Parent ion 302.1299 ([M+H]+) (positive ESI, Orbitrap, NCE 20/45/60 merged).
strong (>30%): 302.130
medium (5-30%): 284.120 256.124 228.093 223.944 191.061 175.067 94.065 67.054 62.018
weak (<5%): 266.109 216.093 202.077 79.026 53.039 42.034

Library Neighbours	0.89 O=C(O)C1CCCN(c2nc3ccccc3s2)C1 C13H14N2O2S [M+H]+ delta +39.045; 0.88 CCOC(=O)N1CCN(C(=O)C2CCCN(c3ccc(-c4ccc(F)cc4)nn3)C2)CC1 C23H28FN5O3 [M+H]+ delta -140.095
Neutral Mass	301.1227
Candidate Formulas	C16H16FN3O2 (-0.1 ppm), C10H24ClN3O3S (-0.2 ppm), C13H17F2N3O3 (-3.9 ppm); 17 CHNOPSFCl formulas within 5 ppm
Formula	C16H16FN3O2
Name	1-[6-(4-fluorophenyl)pyridazin-3-yl]piperidine-3-carboxylic acid
Smiles	O=C(O)C1CCCN(c2ccc(-c3ccc(F)cc3)nn2)C1
